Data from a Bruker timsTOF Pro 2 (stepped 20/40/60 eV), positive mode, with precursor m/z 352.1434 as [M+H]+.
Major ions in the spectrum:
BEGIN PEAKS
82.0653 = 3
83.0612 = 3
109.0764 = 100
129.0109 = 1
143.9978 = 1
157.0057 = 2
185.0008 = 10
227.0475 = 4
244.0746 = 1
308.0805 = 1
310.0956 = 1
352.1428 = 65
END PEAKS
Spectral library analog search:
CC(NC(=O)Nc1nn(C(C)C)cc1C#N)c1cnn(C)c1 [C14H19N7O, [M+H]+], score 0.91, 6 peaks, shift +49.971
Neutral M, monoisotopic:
351.1350
What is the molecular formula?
C17H22ClN3O3
Exercise: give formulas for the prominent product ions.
227.0475 C11H12ClO3+; 185.0008 C8H6ClO3+; 109.0764 C6H9N2+
Give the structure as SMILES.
CCCOc1c(Cl)cc(C(=O)NC(C)c2cnn(C)c2)cc1OC
Record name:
3-chloro-5-methoxy-N-[1-(1-methyl-1H-pyrazol-4-yl)ethyl]-4-propoxybenzamide
